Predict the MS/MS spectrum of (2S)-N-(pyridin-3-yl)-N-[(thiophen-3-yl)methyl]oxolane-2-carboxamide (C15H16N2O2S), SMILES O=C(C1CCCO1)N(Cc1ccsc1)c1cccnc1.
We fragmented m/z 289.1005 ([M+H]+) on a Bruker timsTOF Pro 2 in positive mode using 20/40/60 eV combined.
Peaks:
dominant (>30%): 97.011 [C5H5S+]; 289.101 [C15H17N2O2S+]
intermediate (5-30%): 121.040 [C6H5N2O+]; 191.071; 163.087 [C9H11N2O+]; 96.045 [C5H6NO+]; 192.050; 261.106 [C14H17N2OS+]
minor (<5%): 95.061 [C5H7N2+]; 193.098 [C10H13N2O2+]; 150.092
CCS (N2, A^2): 168.4
